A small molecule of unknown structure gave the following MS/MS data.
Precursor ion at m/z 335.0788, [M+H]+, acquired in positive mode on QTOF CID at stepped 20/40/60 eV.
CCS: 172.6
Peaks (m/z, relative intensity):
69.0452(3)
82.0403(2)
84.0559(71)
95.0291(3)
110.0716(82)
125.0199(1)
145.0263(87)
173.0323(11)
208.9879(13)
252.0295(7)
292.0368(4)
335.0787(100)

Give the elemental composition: C12H13F3N4O2S
Can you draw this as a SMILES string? CC(NS(=O)(=O)c1ccc(C(F)(F)F)cc1)c1nncn1C
